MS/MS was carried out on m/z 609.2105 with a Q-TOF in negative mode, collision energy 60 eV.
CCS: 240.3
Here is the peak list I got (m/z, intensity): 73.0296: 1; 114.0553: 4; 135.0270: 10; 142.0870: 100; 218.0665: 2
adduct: [2M-H]-
formula: C16H19NO3S
fragments: 142.0870 C7H12NO2-, 135.0270 C8H7S-, 114.0553 C5H8NO2-
smiles: CC(CN(C(=O)C1CSc2ccccc21)C1CC1)C(=O)O
name: 3-[N-cyclopropyl-1-(2,3-dihydro-1-benzothiophen-3-yl)formamido]-2-methylpropanoic acid
